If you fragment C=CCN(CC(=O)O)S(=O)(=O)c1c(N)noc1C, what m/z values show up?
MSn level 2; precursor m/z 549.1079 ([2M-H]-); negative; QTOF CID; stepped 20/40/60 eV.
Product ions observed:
> 97.0402 11 "C4H5N2O-"
> 161.0021 58 "C4H5N2O3S-"
> 216.0442 4 "C7H10N3O3S-"
> 274.0499 100 "C9H12N3O5S-"
